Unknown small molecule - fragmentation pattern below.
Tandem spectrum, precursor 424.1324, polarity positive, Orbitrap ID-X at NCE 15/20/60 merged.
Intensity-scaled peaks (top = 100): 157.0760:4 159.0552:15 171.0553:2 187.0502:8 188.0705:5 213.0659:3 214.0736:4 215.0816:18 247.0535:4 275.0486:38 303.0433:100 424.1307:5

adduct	[M+H]+
formula	C22H21N3O4S
smiles	Cc1ccc(NC(=O)CSc2nccn(-c3ccc4c(c3)OCCO4)c2=O)c(C)c1
